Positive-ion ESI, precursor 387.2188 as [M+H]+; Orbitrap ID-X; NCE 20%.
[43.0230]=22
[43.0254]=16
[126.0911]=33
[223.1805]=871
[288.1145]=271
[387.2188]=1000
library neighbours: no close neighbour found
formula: C21H27FN4O2
fragments: 288.1145 C15H15FN3O2+; 223.1805 C13H23N2O+; 126.0911 C7H12NO+
rdbe: 10
smiles: O=C(NC1CCCCC1)C1CCN(Cc2noc(-c3ccc(F)cc3)n2)CC1
name: N-cyclohexyl-1-{[5-(4-fluorophenyl)-1,2,4-oxadiazol-3-yl]methyl}piperidine-4-carboxamide
